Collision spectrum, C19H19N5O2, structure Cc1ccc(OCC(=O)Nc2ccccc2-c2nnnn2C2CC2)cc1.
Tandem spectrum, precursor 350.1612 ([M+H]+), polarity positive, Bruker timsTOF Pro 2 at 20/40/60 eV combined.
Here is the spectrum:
peak 77.039 / 12.9 C6H5+; peak 91.054 / 76.2 C7H7+; peak 93.070 / 16.0 C7H9+; peak 104.050 / 16.0 C7H6N+; peak 118.055 / 4.9; peak 119.061 / 4.8; peak 121.065 / 33.1 C8H9O+; peak 131.061 / 100.0; peak 157.076 / 7.1; peak 170.073 / 4.9 C10H8N3+; peak 186.103 / 14.6; peak 202.109 / 8.2 C10H12N5+; peak 214.109 / 80.2 C11H12N5+; peak 307.144 / 4.9; peak 322.166 / 4.5 C18H20N5O+; peak 350.161 / 17.9 C19H20N5O2+
CCS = 180.9
